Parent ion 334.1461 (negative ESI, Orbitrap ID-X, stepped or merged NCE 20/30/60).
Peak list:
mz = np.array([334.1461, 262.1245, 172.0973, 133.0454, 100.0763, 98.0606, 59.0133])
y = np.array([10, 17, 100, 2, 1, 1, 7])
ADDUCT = [M-H]-
FORMULA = C18H22FNO4
SMILES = O=C(O)CCN(CC1CCCO1)C(=O)C1CCc2cc(F)ccc21
